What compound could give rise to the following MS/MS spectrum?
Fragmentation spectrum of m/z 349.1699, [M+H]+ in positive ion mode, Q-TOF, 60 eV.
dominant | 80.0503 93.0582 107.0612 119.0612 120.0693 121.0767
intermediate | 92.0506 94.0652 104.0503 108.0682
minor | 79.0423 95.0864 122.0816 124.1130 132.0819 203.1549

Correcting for [M+H]+, the parent compound comes out at 349.1699 - 1.0073 = 348.1626 Da.
Mass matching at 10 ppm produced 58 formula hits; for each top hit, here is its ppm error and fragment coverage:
C14H25FN4O3S -1.5 ppm, 100%
C17H24N4O2S +1.8 ppm, 100%
C14H22F2N4O4 +4.9 ppm, 100%
C18H25N2O3P +6.7 ppm, 100%
Tie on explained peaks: C17H24N4O2S vs C14H22F2N4O4. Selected C17H24N4O2S at +1.8 ppm, RDBE 8.
Reading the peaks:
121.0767 C7H9N2+, loss of C10H16N2O2S
120.0693 C7H8N2+, loss of C10H17N2O2S
119.0612 C7H7N2+, loss of C10H18N2O2S
107.0612 C6H7N2+, loss of C11H18N2O2S
93.0582 C6H7N+, loss of C11H18N3O2S
The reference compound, Cn1cc(S(=O)(=O)N(Cc2ccncc2)CC2CCCCC2)cn1, has the formula C17H24N4O2S.
